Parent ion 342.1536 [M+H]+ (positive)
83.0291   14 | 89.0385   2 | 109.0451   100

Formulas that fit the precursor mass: C17H24FNO3S (+0.7 ppm), C16H23NO7 (-3.3 ppm), C17H27NO2S2 (-5.9 ppm), C10H25ClN7O2P (-9.6 ppm); 44 CHNOPSFCl formulas within 10 ppm. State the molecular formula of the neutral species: C17H24FNO3S. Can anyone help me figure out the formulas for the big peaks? 109.0451 C7H6F+. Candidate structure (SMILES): CC(C(=O)NCC1CCCCC1)S(=O)(=O)Cc1ccc(F)cc1. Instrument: Bruker timsTOF Pro 2. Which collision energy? 60 eV. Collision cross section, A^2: 177.8.
